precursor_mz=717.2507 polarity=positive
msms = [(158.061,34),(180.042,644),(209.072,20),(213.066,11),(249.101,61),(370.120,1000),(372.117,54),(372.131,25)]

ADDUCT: [2M+Na]+
FORMULA: C17H21N3O3S
SMILES: O=c1[nH]c2ccccc2cc1CN1CCC(S(=O)(=O)NC2CC2)C1
NAME: N-cyclopropyl-1-[(2-oxo-1,2-dihydroquinolin-3-yl)methyl]pyrrolidine-3-sulfonamide
INSTRUMENT: Bruker timsTOF Pro 2
COLLISION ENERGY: 60 eV
CCS: 256.2
